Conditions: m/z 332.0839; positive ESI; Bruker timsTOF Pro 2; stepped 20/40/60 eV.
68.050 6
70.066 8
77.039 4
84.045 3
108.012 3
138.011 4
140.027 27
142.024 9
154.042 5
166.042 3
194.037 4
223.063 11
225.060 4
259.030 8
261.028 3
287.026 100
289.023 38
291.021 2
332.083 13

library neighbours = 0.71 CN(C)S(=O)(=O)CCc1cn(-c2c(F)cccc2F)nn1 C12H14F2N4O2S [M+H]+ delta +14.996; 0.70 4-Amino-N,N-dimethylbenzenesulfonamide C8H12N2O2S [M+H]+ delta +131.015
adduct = [M+H]+
neutral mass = 331.0757
formula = C13H18ClN3O3S
fragments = 287.026 C11H12ClN2O3S+; 259.030 C10H12ClN2O2S+; 223.063 C11H12ClN2O+; 154.042 C8H9ClN+; 140.027 C7H7ClN+; 138.011 C7H5ClN+; 70.066 C4H8N+; 68.050 C4H6N+
smiles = CN(C)S(=O)(=O)N(C)C1CCN(c2ccccc2Cl)C1=O
